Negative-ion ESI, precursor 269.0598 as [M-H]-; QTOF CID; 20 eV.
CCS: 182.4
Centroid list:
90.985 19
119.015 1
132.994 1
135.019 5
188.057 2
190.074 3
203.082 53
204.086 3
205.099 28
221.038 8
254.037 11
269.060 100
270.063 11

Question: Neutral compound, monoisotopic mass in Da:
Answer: 270.0674
Question: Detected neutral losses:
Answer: CH3 (a methyl radical) to 254.037; O2S (sulfur dioxide) to 205.099
Question: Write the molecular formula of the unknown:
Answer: C11H14N2O4S
Question: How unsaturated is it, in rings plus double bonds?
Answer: 6
Question: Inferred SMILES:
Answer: COc1ccc(NC(=O)C2CCS(=O)(=O)C2)cn1
Question: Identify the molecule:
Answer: N-(6-methoxypyridin-3-yl)-1,1-dioxo-1lambda6-thiolane-3-carboxamide
